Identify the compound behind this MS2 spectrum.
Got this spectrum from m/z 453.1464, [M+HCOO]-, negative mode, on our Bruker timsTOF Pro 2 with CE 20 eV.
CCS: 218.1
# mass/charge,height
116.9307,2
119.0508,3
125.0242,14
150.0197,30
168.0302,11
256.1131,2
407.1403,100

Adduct [M+HCOO]- -> M = 453.1464 - 44.9982 = 408.1482 Da
Formula: C23H21FN2O4, -0.8 ppm, RDBE 14 (one of 167 candidates at 10 ppm).
Peak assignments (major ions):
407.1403 C23H20FN2O4-, loss of formic acid from the adduct (CH2O2)
150.0197 C7H4NO3-, loss of C17H18FNO3
Give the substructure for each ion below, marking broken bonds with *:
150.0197 *C(=O)c1ccoc1CC(N)=O
Compound: NC(=O)Cc1occc1C(=O)N1CC(c2ccccc2)OC(c2ccc(F)cc2)C1; Formula: C23H21FN2O4
